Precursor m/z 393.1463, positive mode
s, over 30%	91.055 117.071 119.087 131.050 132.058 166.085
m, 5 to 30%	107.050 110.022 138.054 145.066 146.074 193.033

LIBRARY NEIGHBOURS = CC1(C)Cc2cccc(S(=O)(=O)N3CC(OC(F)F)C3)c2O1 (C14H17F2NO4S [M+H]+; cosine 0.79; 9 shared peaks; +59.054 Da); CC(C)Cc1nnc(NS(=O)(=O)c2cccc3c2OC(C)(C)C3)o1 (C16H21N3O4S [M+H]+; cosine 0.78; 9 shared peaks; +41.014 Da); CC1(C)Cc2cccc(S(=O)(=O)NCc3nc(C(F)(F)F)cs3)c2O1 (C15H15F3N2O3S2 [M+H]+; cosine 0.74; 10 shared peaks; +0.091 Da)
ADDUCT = [M+H]+
CANDIDATE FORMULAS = C16H22F2N2O7 (-1.2 ppm), C17H23F3N2O3S (+2.2 ppm), C12H30ClN4O4PS (-6.0 ppm), C10H25ClN6O8 (-8.2 ppm); 145 CHNOPSFCl formulas within 10 ppm
FORMULA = C17H23F3N2O3S
PRECURSOR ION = C17H24F3N2O3S+
SMILES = CC1(C)Cc2cccc(S(=O)(=O)NCC3CCN(CC(F)(F)F)C3)c2O1
INSTRUMENT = Bruker timsTOF Pro 2
COLLISION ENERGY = 60 eV
CCS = 186.4
